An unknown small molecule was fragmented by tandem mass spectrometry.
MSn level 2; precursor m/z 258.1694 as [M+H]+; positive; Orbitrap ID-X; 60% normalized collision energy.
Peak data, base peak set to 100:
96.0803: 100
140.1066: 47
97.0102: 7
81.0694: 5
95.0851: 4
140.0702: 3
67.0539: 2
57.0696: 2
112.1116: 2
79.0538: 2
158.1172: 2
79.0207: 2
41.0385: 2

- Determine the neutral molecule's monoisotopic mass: 257.1627
- Which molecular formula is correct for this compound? C13H23NO4
- IHD? 3
- Please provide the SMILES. CC(C)(C)OC(=O)N1CCCC(CCC(=O)O)C1
